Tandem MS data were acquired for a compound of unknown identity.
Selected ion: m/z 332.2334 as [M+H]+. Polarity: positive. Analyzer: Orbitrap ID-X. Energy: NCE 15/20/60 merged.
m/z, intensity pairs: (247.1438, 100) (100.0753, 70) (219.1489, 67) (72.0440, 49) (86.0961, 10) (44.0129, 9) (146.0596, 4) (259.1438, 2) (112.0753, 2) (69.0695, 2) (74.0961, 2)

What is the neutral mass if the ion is [M+H]+? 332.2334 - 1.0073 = 331.2261 Da.
Exam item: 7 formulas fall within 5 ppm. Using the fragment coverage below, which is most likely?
C19H29N3O2 +0.4 ppm, 100%
C16H30FN3O3 -3.0 ppm, 45%
C17H34NO3P -4.5 ppm, 45%
With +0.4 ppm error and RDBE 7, C19H29N3O2 fits the fragments better than the alternatives.
Annotated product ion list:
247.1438 C14H19N2O2+, loss of piperidine (C5H11N)
219.1489 C13H19N2O+, loss of C6H11NO
100.0753 C5H10NO+, loss of C14H20N2O
86.0961 C5H12N+, loss of C14H18N2O2
72.0440 C3H6NO+, loss of C16H24N2O
Parts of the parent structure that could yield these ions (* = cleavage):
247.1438 *C(=O)C(Cc1ccccc1)NC(=O)N(CC)CC
219.1489 *C(Cc1ccccc1)NC(=O)N(CC)CC
100.0753 *C(=O)N(CC)CC
86.0961 *N1CCCCC1
What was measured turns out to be CCN(CC)C(=O)NC(Cc1ccccc1)C(=O)N1CCCCC1, i.e. C19H29N3O2.
Because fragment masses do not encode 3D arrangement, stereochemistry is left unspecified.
